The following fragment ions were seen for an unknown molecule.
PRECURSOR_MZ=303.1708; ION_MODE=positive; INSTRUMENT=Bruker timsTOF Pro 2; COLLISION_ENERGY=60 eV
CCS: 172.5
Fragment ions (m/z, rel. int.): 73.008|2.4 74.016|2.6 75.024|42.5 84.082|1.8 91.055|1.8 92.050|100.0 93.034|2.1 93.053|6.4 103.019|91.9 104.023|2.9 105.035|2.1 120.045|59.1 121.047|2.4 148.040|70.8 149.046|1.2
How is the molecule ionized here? [M+H]+. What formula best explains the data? C17H22N2O3. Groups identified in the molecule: amide, benzene ring, piperidine. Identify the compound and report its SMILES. NC(=O)c1cccc(C(=O)N2CCCC(OCC3CC3)C2)c1.
